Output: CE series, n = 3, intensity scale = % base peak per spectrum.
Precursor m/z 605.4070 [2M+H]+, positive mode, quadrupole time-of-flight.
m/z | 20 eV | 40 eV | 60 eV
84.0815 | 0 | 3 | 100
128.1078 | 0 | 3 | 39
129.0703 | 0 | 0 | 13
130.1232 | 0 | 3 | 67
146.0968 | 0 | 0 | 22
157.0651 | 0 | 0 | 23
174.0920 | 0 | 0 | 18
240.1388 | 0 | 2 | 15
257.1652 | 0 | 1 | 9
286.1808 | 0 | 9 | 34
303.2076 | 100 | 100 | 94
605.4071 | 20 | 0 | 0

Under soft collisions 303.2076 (C18H27N2O2+) leads; under hard collisions 84.0815 (C5H10N+) leads.
formula	C18H26N2O2
smiles	CCOC1CCCN(C(=O)Cc2cccc3c2CCNC3)C1
